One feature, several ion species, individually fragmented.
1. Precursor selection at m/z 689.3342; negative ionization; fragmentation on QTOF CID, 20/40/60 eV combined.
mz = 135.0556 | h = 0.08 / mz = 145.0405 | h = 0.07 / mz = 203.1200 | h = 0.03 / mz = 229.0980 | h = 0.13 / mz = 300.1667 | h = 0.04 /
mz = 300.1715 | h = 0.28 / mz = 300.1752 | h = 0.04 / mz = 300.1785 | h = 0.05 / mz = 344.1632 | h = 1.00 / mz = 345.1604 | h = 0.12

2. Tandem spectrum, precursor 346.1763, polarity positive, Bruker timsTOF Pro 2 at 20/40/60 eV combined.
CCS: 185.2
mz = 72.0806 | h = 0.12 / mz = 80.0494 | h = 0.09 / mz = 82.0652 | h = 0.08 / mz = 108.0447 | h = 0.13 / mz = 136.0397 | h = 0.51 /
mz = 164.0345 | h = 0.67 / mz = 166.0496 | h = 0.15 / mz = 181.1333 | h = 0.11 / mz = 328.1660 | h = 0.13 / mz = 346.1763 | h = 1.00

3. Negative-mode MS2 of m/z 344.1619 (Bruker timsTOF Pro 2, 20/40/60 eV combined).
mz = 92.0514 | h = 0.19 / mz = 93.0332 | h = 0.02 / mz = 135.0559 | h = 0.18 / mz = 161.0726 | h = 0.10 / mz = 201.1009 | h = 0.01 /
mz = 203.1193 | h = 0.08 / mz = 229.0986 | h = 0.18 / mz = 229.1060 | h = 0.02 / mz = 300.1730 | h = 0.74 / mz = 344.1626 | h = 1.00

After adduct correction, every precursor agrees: 345.1707 from 689.3342 as [2M-H]-, 345.1690 from 346.1763 as [M+H]+, 345.1692 from 344.1619 as [M-H]-.
Elemental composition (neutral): C18H23N3O4
Major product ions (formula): from the [M-H]- precursor, 300.1730 C17H22N3O2-; 229.0986 C13H13N2O2-; 161.0726 C9H9N2O-; 135.0559 C7H7N2O-; 92.0514 C6H6N-
In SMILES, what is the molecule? C1CCN(C(=O)C2CCN(C(=O)c3cc(C(=O)O)cnc3C)CC2)C1
Record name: 6-methyl-5-[4-(pyrrolidine-1-carbonyl)piperidine-1-carbonyl]pyridine-3-carboxylic acid
